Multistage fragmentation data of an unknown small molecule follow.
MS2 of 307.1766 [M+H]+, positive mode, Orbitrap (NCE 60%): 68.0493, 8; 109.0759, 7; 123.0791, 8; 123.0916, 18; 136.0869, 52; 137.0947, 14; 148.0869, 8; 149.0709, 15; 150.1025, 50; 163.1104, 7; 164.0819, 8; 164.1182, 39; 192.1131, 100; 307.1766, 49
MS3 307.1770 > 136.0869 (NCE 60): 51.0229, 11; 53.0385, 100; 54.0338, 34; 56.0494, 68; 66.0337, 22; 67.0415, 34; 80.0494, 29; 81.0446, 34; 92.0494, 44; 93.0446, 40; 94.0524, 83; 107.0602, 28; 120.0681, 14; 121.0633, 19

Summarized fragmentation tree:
C15H23N4O3+ -(C8H13NO3)-> C7H10N3+
FORMULA	C15H22N4O3
NAME	4-(6-ethylpyrimidin-4-yl)-2-(morpholine-4-carbonyl)morpholine
SMILES	CCc1cc(N2CCOC(C(=O)N3CCOCC3)C2)ncn1
